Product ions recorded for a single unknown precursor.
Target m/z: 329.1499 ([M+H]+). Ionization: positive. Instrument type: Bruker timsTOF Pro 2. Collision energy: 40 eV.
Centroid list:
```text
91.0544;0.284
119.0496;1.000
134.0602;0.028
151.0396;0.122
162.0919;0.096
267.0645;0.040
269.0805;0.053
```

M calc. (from [M+H]+): 329.1499 - 1.0073 = 328.1426 Da
The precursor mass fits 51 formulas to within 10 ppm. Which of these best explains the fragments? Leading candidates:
C18H20N2O4 +1.0 ppm, 98%
C11H20N8O2S -1.1 ppm, 100%
C16H22F2N2OS +1.6 ppm, 100%
C12H21N6O3P +4.1 ppm, 100%
C9H19F3N8S +6.3 ppm, 100%
Tied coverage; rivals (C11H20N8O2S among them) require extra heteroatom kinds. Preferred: C18H20N2O4, +1.0 ppm, RDBE 10.
Taking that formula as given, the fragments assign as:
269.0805 C16H13O4+, loss of C2H8N2
267.0645 C16H11O4+, loss of C2H10N2
162.0919 C10H12NO+, loss of C8H9NO3
151.0396 C8H7O3+, loss of C10H14N2O
119.0496 C8H7O+, loss of C10H14N2O3
91.0544 C7H7+, loss of C11H14N2O4; benzyl/tropylium
Confirmed: c1cc(COc2c(OC)cccc2C(N)=O)cc(C(=O)N(C)C)c1 (C18H20N2O4).
